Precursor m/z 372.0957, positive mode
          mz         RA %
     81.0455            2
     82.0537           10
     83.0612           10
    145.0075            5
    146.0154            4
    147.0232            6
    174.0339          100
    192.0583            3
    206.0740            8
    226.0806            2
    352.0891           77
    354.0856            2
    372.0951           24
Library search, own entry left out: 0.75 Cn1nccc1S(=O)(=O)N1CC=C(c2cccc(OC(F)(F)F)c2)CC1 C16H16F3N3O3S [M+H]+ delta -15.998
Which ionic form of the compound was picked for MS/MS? [M+H]+
Candidate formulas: C14H13ClF3N7 (+3.0 ppm), C16H19ClFN3O2S (+3.7 ppm), C11H17ClF3N7S (-6.1 ppm), C14H13N9O2S (-7.7 ppm), C14H19ClN5O3P (-8.0 ppm); 129 CHNOPSFCl formulas within 10 ppm
Anyone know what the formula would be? C16H19ClFN3O2S
What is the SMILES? Cn1cnc(S(=O)(=O)N2CCC(F)(Cc3ccc(Cl)cc3)CC2)c1
Instrument: Bruker timsTOF Pro 2
CE: 40 eV
CCS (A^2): 178.2
